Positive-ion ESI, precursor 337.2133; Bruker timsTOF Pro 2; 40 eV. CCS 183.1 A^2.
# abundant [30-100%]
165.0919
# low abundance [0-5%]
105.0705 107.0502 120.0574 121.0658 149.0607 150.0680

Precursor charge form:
[M+H]+
What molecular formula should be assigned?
C18H28N2O4
Interpreted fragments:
165.0919 C10H13O2+, 121.0658 C8H9O+
Present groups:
amide; methoxy; secondary amine; benzene ring; piperidine
2D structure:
COc1cc(C)c(CN(C)C(=O)C2(OC)CCNCC2)cc1OC
